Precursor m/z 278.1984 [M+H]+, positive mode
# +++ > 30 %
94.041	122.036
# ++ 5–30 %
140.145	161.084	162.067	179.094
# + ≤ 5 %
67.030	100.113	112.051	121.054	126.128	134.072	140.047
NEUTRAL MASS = 277.1903
FORMULA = C14H23N5O
PRECURSOR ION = C14H24N5O+
FRAGMENTS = 179.094 C8H11N4O+, 161.084 C8H9N4+, 140.145 C9H18N+, 122.036 C5H4N3O+, 94.041 C4H4N3+
RDBE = 6
SMILES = CC1CCCN(C(C)CNC(=O)c2nccnc2N)C1
INSTRUMENT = Bruker timsTOF Pro 2
COLLISION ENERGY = 40 eV
CCS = 165.7
